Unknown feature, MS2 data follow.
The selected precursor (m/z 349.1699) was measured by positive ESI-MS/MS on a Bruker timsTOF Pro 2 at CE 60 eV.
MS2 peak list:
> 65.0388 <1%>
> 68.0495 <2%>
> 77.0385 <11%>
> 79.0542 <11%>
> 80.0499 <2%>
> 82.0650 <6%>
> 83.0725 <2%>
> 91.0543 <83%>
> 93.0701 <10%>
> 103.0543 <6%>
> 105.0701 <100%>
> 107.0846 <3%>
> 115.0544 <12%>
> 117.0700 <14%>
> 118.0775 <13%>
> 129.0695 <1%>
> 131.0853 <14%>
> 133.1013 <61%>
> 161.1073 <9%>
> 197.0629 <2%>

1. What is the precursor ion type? [M+H]+
2. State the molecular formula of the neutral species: C17H24N4O2S
3. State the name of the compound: 1-(4-tert-butylbenzenesulfonyl)-3-(1H-1,2,4-triazol-1-yl)piperidine
4. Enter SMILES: CC(C)(C)c1ccc(S(=O)(=O)N2CCCC(n3cncn3)C2)cc1
